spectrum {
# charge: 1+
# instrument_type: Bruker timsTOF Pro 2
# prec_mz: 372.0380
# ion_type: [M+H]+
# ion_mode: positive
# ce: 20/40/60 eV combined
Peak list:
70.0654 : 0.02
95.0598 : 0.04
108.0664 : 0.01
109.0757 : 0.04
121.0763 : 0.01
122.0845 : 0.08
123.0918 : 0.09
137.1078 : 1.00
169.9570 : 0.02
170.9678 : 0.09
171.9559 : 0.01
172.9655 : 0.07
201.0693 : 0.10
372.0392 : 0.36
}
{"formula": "C14H18BrN3O2S", "groups": "aniline nitrogen; sulfonamide; benzene ring; pyrazole; aryl bromide", "smiles": "CCc1nn(C)c(CC)c1S(=O)(=O)Nc1ccc(Br)cc1"}
